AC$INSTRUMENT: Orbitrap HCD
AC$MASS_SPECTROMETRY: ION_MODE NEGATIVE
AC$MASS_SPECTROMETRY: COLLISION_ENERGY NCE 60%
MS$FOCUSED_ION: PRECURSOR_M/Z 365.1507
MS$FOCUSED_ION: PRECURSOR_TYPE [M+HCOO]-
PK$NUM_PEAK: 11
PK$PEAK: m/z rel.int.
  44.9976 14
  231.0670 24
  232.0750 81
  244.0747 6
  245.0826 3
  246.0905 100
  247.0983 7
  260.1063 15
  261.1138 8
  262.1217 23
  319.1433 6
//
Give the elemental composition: C20H20N2O2. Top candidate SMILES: COc1cccc(-c2[nH]c3ccccc3c2C2CCC(=O)N2C)c1.
